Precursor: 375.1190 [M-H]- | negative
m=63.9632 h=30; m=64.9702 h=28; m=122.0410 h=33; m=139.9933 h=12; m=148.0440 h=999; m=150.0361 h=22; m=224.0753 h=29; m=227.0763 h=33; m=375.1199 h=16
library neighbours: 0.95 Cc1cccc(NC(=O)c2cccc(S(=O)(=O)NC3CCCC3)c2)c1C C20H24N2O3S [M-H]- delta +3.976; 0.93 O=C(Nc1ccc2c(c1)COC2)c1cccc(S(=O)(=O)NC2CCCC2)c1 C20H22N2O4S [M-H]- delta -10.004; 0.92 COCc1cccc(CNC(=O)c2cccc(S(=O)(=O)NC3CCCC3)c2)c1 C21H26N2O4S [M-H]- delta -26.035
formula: C19H21FN2O3S
fragments: 148.0440 C5H10NO2S-; 122.0410 C7H5FN-; 63.9632 O2S-
smiles: O=C(NCc1ccc(F)cc1)c1cccc(S(=O)(=O)N2CCCCC2)c1
name: N-[(4-fluorophenyl)methyl]-3-(piperidine-1-sulfonyl)benzamide
instrument: Bruker timsTOF Pro 2
collision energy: 40 eV
ccs: 191.4
